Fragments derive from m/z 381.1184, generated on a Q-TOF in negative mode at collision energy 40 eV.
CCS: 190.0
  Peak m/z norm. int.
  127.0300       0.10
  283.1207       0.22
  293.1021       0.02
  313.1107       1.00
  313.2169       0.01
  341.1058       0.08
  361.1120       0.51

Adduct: [M-H]-
Candidate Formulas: C12H23N4O8P (+0.9 ppm), C17H17F3N4O3 (+1.1 ppm), C20H24F2OS2 (+5.3 ppm), C11H26Cl2F2N6S (-7.3 ppm); 134 CHNOPSFCl formulas within 10 ppm
Formula: C17H17F3N4O3
Smiles: C1(=O)CCC2CN(C(=O)c3ccc4c(c3)[nH]c(=O)n4CC(F)(F)F)CCN12
